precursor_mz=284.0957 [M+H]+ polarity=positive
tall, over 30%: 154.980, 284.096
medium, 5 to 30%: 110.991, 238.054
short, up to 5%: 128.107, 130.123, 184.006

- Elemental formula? C13H17NO4S
- Ring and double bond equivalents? 6
- Annotated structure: CCOCC1CCN(C(=O)c2ccc(C(=O)O)s2)C1
- Instrument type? Bruker timsTOF Pro 2
- Energy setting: 20 eV
- Collision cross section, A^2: 162.1
